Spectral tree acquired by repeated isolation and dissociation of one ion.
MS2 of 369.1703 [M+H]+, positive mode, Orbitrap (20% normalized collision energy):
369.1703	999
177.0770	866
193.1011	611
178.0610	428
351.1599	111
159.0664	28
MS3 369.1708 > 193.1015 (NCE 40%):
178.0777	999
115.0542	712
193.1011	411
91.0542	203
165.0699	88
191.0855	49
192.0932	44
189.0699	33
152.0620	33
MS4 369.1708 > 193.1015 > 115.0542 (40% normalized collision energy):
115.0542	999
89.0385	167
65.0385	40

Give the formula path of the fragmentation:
C23H21N4O+ -(C8H8N4O)-> C15H13+ -(C6H6)-> C9H7+
1. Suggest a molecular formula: C23H20N4O
2. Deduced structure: Cc1nc2nccc(C(=O)N3CCc4ccccc4C3c3ccccc3)c2[nH]1
